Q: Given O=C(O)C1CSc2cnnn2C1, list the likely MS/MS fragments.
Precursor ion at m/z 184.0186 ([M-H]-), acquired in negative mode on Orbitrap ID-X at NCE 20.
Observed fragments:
140.0291[100] (C5H6N3S-)|70.9835[46]|96.9993[5]|98.9899[2] (C2HN3S-)
